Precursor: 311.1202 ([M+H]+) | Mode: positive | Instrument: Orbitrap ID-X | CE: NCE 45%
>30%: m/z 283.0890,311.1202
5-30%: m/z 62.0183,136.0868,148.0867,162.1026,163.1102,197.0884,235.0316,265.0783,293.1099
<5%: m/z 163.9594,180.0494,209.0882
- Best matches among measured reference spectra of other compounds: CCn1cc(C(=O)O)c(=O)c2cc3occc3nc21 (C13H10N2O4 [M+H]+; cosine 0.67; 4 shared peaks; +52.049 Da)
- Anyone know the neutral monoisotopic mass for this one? 310.1129
- From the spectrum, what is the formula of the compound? C15H16F2N2O3
- Annotate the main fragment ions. 293.1099 C15H15F2N2O2+, 283.0890 C13H13F2N2O3+, 265.0783 C13H11F2N2O2+
- Parent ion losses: H2O (water) to 293.1099, C2H4 (ethylene) to 283.0890
- Molecular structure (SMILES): c1c(C(=O)O)c(=O)c2cc(F)c(NCCC)c(F)c2n1CC
